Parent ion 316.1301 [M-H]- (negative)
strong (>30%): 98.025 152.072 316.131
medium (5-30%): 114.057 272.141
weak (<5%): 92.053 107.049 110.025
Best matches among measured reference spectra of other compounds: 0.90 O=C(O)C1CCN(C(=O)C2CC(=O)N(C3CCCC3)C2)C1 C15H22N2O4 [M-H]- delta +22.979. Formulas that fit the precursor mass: C16H19N3O4 (-0.6 ppm), C17H15N7 (-4.8 ppm), C8H24ClN7O2S (-8.5 ppm); 41 CHNOPSFCl formulas within 10 ppm. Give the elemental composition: C16H19N3O4. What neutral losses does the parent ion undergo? CO2 (carbon dioxide) to 272.141. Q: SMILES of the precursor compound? O=C(O)C1CCN(C(=O)C2CC(=O)N(Cc3ccccn3)C2)C1. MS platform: Bruker timsTOF Pro 2. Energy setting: 20/40/60 eV combined. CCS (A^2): 173.8.
